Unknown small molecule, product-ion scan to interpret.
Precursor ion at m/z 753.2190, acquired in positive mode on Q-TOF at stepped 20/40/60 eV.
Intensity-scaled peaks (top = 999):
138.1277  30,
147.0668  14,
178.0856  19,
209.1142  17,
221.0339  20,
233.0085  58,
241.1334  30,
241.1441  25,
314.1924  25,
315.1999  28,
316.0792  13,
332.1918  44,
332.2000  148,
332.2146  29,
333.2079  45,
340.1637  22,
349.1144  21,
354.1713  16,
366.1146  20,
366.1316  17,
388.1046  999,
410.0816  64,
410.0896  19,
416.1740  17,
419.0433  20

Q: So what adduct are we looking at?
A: [2M+Na]+
Q: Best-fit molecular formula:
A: C15H19N5O4S
Q: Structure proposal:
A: Cc1nc(-c2nnc[nH]2)sc1C(=O)N(CCC(=O)O)CC1CCCO1
